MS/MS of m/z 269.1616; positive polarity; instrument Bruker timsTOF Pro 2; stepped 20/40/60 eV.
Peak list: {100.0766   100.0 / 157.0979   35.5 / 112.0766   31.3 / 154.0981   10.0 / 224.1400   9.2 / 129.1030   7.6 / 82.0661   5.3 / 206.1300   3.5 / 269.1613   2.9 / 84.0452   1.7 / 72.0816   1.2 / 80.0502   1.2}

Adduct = [M+H]+
Precursor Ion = C12H21N4O3+
Fragments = 157.0979 C7H13N2O2+, 112.0766 C6H10NO+, 100.0766 C5H10NO+
Diagnostic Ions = 100.0766 = methylene-morpholinium
Formula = C12H20N4O3
Smiles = CCCc1nc(CN2CCOC(C)C2C(N)=O)no1
